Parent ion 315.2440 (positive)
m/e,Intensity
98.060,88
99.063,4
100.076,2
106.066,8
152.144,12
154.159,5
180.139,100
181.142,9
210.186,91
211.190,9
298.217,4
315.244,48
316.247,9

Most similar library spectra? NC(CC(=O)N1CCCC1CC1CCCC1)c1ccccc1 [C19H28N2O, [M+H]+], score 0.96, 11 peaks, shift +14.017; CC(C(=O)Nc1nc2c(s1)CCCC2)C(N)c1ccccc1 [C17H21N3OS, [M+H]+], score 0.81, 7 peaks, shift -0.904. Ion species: [M+H]+. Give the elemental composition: C20H30N2O. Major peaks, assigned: 210.186 C13H24NO+; 180.139 C11H18NO+; 98.060 C5H8NO+. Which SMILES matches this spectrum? CC(C(=O)N1CCCC1CC1CCCC1)C(N)c1ccccc1. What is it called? 3-amino-1-[2-(cyclopentylmethyl)pyrrolidin-1-yl]-2-methyl-3-phenylpropan-1-one. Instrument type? Bruker timsTOF Pro 2. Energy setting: 20 eV. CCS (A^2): 178.7.
